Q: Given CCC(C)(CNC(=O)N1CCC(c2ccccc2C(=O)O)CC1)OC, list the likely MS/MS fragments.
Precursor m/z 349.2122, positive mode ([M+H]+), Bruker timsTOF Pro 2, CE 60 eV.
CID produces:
| m/z | rel. int. | ion |
|---|---|---|
| 91.055 | 151 | C7H7+ |
| 115.055 | 247 | C9H7+ |
| 117.071 | 289 | C9H9+ |
| 127.055 | 231 | C10H7+ |
| 128.063 | 999 | C10H8+ |
| 143.087 | 458 | C11H11+ |
| 153.071 | 144 | C12H9+ |
| 171.082 | 124 | C12H11O+ |
